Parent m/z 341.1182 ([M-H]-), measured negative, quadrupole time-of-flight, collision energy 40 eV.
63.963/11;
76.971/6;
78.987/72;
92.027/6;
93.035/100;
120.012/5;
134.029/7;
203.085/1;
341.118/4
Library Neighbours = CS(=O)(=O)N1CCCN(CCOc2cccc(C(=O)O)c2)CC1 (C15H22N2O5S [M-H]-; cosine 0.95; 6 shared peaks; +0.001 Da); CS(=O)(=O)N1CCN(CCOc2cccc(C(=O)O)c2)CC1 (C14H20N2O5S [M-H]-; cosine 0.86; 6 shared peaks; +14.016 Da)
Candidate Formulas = C15H22N2O5S (+1.6 ppm), C17H19N4O2P (+2.7 ppm), C13H27O6PS (-3.3 ppm), C16H15FN6O2 (+4.2 ppm), C14H25Cl2FN2O2 (-6.5 ppm); 72 CHNOPSFCl formulas within 10 ppm
Formula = C15H22N2O5S
Fragments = 134.029 C4H8NO2S-; 120.012 C3H6NO2S-; 93.035 C6H5O-; 92.027 C6H4O-; 78.987 CH3O2S-; 76.971 CHO2S-; 63.963 O2S-
Smiles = CC1CN(CCOc2cccc(C(=O)O)c2)CCN1S(C)(=O)=O
Name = 3-{2-[(3S)-4-methanesulfonyl-3-methylpiperazin-1-yl]ethoxy}benzoic acid
